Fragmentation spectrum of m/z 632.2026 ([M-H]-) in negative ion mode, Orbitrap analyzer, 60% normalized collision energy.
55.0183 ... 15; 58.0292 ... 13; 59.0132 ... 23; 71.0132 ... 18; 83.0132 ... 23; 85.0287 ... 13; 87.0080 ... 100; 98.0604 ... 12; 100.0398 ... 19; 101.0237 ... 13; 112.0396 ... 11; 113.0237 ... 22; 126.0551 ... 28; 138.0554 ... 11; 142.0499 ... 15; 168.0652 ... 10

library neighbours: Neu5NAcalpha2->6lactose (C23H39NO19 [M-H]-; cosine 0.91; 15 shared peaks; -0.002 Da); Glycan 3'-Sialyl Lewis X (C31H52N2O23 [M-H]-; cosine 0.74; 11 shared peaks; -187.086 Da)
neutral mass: 633.2116
formula: C23H39NO19
fragments: 142.0499 C6H8NO3-; 126.0551 C6H8NO2-; 113.0237 C5H5O3-; 100.0398 C4H6NO2-; 87.0080 C3H3O3-; 83.0132 C4H3O2-; 71.0132 C3H3O2-; 59.0132 C2H3O2-
diagnostic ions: 113.0237 = hexuronic-acid or hexose ring fragment, 59.0132 = acetate or sugar cross-ring ion
class: Fatty Acyls
smiles: OCC1OC(OC(C(O)CO)C(O)C(O)C=O)C(O)C(OC2(C(=O)O)CC(O)C(NC(C)=O)C(C(O)C(O)CO)O2)C1O
name: 3'-Sialyllactose
